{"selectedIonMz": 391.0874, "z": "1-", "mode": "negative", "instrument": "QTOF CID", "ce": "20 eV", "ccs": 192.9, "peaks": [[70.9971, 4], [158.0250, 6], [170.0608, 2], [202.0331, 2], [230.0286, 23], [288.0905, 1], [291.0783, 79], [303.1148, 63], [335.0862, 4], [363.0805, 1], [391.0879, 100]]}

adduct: [M-H]-
precursor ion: C20H15N4O3S-
fragments: 291.0783 C17H11N2O3-, 158.0250 C9H4NO2-
formula: C20H16N4O3S
rdbe: 15
smiles: Cc1cccc(NC(=O)c2oc3ccccc3c2NC(=O)c2snnc2C)c1
